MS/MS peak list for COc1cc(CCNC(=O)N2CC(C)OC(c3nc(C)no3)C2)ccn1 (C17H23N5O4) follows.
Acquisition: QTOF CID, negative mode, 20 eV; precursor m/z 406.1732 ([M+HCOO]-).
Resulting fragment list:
strong (>30%): 360.166 [C17H22N5O4-] 225.099 [C9H13N4O3-] 182.093 [C8H12N3O2-] 125.035 [C5H5N2O2-]
weak (<5%): 141.070 110.049
